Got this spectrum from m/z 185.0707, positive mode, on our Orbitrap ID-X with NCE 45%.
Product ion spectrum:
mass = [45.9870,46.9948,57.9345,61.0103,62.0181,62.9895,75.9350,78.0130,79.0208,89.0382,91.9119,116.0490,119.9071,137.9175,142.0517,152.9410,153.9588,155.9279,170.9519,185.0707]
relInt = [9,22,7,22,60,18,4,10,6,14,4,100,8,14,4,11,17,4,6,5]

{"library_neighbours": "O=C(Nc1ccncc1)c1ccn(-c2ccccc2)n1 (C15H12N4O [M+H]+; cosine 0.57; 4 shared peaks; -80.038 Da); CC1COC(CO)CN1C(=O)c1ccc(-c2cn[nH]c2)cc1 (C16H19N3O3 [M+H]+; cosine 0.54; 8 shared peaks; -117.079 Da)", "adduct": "[M+H-H2O]+", "neutral_mass": "202.0742", "candidate_formulas": "C11H10N2O2 (-1.2 ppm), C8H14ClF3 (+1.9 ppm), C6H11ClN6 (+3.0 ppm)", "formula": "C11H10N2O2", "fragments": "142.0517 C9H6N2+", "smiles": "Cn1nc(C(=O)O)cc1-c1ccccc1"}
